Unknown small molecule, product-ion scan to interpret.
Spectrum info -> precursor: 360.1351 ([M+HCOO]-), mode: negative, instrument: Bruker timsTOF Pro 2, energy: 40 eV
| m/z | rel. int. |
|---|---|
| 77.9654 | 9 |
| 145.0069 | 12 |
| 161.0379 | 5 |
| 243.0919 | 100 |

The [M+HCOO]- assignment implies a neutral mass of 360.1351 - 44.9982 = 315.1369 Da.
Accurate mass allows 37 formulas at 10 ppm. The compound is C12H21N5O3S (+1.2 ppm, 5 rings plus double bonds).
Fragment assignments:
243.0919 C9H15N4O2S-, loss of C4H7NO3
161.0379 C5H9N2O2S-, loss of C8H13N3O3
145.0069 C4H5N2O2S-, loss of C9H17N3O3
77.9654 NO2S-, loss of C13H22N4O3
Explained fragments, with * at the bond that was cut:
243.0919 *NC1CCN(S(=O)(=O)c2cnn(C)c2)CC1
161.0379 *NC1CCN(S(*)(=O)=O)CC1
145.0069 *S(=O)(=O)c1cnn(C)c1
Verdict: CCNC(=O)NC1CCN(S(=O)(=O)c2cnn(C)c2)CC1 (formula C12H21N5O3S).
